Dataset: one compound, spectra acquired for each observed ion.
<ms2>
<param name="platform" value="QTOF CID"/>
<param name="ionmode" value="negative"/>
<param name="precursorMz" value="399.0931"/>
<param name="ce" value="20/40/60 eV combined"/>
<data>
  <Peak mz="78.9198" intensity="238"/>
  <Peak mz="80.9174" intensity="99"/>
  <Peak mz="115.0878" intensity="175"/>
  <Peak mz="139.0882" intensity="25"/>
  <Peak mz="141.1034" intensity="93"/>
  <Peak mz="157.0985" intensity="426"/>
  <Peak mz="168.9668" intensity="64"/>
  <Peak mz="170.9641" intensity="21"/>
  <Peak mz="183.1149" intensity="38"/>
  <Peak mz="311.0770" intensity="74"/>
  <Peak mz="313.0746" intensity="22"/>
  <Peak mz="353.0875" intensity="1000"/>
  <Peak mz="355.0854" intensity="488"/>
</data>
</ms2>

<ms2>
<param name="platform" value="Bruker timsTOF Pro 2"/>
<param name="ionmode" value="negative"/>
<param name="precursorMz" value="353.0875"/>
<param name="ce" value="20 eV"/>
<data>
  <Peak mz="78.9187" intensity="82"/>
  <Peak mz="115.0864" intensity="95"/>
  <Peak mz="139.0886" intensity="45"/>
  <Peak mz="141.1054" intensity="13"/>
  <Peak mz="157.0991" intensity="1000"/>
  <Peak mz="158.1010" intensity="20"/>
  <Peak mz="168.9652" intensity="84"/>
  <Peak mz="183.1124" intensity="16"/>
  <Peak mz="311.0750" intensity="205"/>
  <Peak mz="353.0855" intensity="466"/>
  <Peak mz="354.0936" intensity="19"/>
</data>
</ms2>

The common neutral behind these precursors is 354.0949 from 399.0931 as [M+HCOO]-, 354.0948 from 353.0875 as [M-H]-.
Formula: C16H23BrN2O2. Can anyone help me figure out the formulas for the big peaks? from the [M-H]- precursor, 311.0750 C14H20BrN2O-; 168.9652 C7H6Br-; 157.0991 C7H13N2O2-; 115.0864 C5H11N2O-; 78.9187 Br-. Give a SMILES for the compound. CC(=O)NC(C(=O)NC(C)Cc1ccc(Br)cc1)C(C)C.
